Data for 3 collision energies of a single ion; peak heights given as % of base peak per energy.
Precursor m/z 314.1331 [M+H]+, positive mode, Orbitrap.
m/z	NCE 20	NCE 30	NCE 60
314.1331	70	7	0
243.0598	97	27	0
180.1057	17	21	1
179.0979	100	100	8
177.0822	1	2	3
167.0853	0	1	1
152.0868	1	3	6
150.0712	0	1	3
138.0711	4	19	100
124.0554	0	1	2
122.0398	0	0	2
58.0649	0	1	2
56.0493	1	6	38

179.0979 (C10H12FN2+) dominates at low energy and 138.0711 (C8H9FN+) at high energy.
- Formula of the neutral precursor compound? C14H20FN3O2S
- Putative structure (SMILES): c1ccc(F)c(N2CCN(S(=O)(=O)N3CCCC3)CC2)c1
